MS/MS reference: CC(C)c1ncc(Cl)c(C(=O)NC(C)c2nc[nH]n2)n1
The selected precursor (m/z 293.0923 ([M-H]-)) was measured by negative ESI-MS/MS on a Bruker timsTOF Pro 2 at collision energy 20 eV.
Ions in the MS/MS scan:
94.040 <1.00> / 137.046 <0.18> / 293.095 <0.12> / 198.045 <0.09>
CCS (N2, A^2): 175.6
